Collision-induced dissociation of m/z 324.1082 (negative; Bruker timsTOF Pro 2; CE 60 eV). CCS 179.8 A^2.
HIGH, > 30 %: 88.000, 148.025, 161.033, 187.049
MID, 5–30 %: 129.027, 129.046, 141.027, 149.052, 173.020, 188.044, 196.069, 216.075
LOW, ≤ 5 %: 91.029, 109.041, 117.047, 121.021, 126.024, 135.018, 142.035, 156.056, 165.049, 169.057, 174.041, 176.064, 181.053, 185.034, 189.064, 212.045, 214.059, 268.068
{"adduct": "[M-H]-", "formula": "C14H14F3N5O", "smiles": "O=C(c1cnccn1)N1CCCC(c2ncc(C(F)(F)F)[nH]2)C1", "name": "2-{3-[5-(trifluoromethyl)-1H-imidazol-2-yl]piperidine-1-carbonyl}pyrazine"}
